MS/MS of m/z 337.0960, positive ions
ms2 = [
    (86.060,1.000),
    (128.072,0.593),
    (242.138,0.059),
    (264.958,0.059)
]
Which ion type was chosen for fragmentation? [M+H-NH3]+
Formula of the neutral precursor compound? C16H20ClN3O4
Annotate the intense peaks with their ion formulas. 128.072 C6H10NO2+; 86.060 C4H8NO+
Predicted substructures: amide, alcohol, benzene ring, pyrrolidine, aryl chloride
SMILES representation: C1C(O)CC(C(=O)NC(C)(C(N)=O)c2cccc(Cl)c2)N1C(C)=O
Instrument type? Bruker timsTOF Pro 2
Energy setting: 40 eV
